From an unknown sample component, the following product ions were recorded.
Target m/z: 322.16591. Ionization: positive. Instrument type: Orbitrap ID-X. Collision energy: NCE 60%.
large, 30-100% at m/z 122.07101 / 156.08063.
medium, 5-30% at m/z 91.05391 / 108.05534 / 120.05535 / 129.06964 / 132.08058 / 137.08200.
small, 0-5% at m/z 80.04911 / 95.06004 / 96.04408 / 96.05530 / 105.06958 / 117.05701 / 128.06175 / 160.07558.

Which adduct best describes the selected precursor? [M+H]+. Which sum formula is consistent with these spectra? C18H19N5O. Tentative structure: O=C(NCCNc1ncccn1)C(c1ccccc1)n1cccc1.
